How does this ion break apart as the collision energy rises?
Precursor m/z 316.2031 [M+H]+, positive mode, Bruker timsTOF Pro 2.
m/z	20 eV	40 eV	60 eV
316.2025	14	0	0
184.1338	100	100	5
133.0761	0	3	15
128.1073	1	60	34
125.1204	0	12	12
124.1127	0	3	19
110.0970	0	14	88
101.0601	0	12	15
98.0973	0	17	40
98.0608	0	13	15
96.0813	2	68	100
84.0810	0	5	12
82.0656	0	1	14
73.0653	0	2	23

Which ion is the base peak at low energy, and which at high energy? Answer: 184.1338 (C10H18NO2+) and 96.0813 (C6H10N+), respectively.
fragments: 184.1338 C10H18NO2+, 133.0761 C8H9N2+, 128.1073 C7H14NO+, 125.1204 C8H15N+, 124.1127 C8H14N+, 110.0970 C7H12N+, 101.0601 C5H9O2+, 98.0973 C6H12N+
formula: C18H25N3O2
smiles: COC(=O)C(C)CN1CCC(n2c(C)nc3ccccc32)CC1
